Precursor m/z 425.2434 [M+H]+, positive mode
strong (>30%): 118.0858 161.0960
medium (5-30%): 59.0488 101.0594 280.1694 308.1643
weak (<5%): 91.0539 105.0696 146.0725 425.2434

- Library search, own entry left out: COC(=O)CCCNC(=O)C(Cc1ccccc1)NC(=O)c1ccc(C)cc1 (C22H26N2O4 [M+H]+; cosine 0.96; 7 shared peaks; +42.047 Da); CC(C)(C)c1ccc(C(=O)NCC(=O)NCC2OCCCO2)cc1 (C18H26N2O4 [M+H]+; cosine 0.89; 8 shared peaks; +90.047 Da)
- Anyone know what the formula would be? C25H32N2O4
- In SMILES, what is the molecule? c1cc(C(C)(C)C)ccc1C(=O)NC(Cc1ccccc1)C(=O)NCCCC(=O)OC
- Instrument: Orbitrap ID-X
- Collision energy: merged NCE 15/20/60
